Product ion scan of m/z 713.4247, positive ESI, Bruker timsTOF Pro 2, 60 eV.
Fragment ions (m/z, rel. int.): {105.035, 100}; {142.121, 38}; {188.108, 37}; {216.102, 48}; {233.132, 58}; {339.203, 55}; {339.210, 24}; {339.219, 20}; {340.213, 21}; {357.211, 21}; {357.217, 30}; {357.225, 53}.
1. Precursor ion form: [2M+H]+
2. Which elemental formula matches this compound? C21H28N2O3
3. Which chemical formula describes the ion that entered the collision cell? C42H57N4O6+
4. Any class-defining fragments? 105.035 = benzoyl
5. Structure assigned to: 1-(1-benzoylpiperidine-4-carbonyl)-1-azaspiro[4.4]nonan-4-ol
6. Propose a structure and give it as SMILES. O=C(c1ccccc1)N1CCC(C(=O)N2CCC(O)C23CCCC3)CC1
